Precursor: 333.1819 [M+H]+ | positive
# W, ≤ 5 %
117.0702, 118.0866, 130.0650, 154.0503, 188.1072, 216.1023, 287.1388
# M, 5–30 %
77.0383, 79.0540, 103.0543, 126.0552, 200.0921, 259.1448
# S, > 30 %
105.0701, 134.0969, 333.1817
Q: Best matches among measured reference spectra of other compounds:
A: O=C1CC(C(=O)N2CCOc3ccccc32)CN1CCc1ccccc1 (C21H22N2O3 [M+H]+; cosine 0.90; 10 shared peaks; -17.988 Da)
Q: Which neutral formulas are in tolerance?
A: C15H25FN2O5 (-0.4 ppm), C10H26ClFN6O3 (+2.2 ppm), C18H24N2O4 (+3.1 ppm), C15H26ClFN4O (-9.9 ppm); 36 CHNOPSFCl formulas within 10 ppm
Q: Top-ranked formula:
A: C18H24N2O4
Q: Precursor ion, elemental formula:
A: C18H25N2O4+
Q: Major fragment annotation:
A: 259.1448 C15H19N2O2+; 200.0921 C9H14NO4+; 134.0969 C9H12N+; 126.0552 C6H8NO2+; 105.0701 C8H9+; 103.0543 C8H7+; 79.0540 C6H7+; 77.0383 C6H5+
Q: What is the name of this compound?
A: ethyl 2-{[5-oxo-1-(2-phenylethyl)pyrrolidin-3-yl]formamido}propanoate
Q: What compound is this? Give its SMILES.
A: C1(C(=O)NC(C)C(=O)OCC)CC(=O)N(CCc2ccccc2)C1
Q: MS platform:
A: Bruker timsTOF Pro 2
Q: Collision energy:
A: stepped 20/40/60 eV
Q: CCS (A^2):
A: 178.6
